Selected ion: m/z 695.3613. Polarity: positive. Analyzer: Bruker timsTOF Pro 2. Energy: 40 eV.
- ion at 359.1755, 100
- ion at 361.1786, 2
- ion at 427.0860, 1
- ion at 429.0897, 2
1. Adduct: [2M+Na]+
2. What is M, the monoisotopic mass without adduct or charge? 336.1849
3. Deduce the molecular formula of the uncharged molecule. C18H25FN2O3
